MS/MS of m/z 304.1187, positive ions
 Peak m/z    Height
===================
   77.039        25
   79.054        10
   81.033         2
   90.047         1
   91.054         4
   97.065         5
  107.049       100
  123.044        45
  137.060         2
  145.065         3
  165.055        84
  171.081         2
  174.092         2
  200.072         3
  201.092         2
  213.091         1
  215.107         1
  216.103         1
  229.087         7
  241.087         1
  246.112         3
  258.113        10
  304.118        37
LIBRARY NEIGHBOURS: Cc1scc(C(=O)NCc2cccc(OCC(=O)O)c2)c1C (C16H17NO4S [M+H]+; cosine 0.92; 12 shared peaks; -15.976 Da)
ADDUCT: [M+H]+
CANDIDATE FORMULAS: C10H23Cl2N3O3 (-0.7 ppm), C16H17NO5 (+2.5 ppm), C11H17F4NO4 (+6.8 ppm), C8H20Cl2FN7 (-8.9 ppm); 36 CHNOPSFCl formulas within 10 ppm
FORMULA: C16H17NO5
PRECURSOR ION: C16H18NO5+
FRAGMENTS: 165.055 C9H9O3+, 123.044 C7H7O2+, 107.049 C7H7O+
DIAGNOSTIC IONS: 91.054 = benzyl/tropylium, 77.039 = phenyl
SMILES: Cc1cc(C(=O)NCc2cccc(OCC(=O)O)c2)c(C)o1
INSTRUMENT: Bruker timsTOF Pro 2
COLLISION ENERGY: stepped 20/40/60 eV
CCS: 170.4
